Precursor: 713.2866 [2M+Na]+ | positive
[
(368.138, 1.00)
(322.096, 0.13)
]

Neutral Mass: 345.1489
Formula: C18H20FN3O3
Groups: ester; amide; benzene ring; pyrazole; aryl fluoride
Smiles: CCOC(=O)c1[nH]nc(NC(=O)C(C)c2cccc(F)c2)c1C1CC1
Instrument: Bruker timsTOF Pro 2
Collision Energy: 40 eV
Ccs: 272.3
